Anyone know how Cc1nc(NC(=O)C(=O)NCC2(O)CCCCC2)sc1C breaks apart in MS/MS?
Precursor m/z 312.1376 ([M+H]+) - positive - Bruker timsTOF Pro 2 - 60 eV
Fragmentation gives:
84.0450 (2.8) [C4H6NO+]
85.0113 (9.3)
87.0267 (17.1)
95.0858 (4.8) [C7H11+]
100.0221 (3.0) [C4H6NS+]
127.0332 (6.8) [C5H7N2S+]
128.0170 (18.4)
129.0488 (2.2) [C5H9N2S+]
155.0280 (100.0) [C6H7N2OS+]
